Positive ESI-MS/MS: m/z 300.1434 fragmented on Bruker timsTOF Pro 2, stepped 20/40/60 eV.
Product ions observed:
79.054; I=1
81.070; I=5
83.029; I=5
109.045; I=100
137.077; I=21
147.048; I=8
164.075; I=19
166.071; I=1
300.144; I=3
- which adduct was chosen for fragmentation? [M+H]+
- Which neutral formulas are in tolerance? C13H16F3N5 (+1.1 ppm), C15H22FNO2S (+2.0 ppm), C12H20F3NO4 (+5.6 ppm); 22 CHNOPSFCl formulas within 10 ppm
- Give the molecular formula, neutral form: C15H22FNO2S
- Assigned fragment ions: 164.075 C6H14NO2S+, 137.077 C9H10F+, 109.045 C7H6F+
- Neutral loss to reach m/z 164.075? C9H9F
- Unsaturation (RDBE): 5
- 2D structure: CCC(NCC1CCS(=O)(=O)CC1)c1ccccc1F
